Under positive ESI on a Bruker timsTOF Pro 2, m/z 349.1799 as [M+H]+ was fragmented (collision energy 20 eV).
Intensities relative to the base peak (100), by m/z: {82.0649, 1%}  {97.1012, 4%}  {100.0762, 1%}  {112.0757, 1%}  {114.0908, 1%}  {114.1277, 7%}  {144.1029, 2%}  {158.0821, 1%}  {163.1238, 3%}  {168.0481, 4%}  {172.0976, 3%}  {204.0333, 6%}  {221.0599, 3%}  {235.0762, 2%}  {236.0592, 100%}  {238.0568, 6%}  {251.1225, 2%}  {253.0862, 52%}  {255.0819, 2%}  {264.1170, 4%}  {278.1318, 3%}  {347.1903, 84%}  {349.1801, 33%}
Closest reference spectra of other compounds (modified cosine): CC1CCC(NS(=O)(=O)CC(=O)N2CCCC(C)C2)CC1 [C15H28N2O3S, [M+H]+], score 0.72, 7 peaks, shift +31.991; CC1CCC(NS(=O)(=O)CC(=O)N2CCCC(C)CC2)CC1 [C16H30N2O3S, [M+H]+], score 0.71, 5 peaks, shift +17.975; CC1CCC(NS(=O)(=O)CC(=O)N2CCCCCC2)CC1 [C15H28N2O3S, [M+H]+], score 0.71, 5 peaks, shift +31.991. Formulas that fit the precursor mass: C15H28N2O5S (+2.1 ppm), C18H27F3OS (-2.4 ppm), C18H25ClN4O (+2.7 ppm), C12H24N6O6 (-8.9 ppm), C8H20F4N10O (-9.0 ppm); 51 CHNOPSFCl formulas within 10 ppm. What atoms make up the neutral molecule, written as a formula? C15H28N2O5S. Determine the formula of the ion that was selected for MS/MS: C15H29N2O5S+. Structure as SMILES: COC1CC(CO)N(C(=O)CS(=O)(=O)NC2CCC(C)CC2)C1.
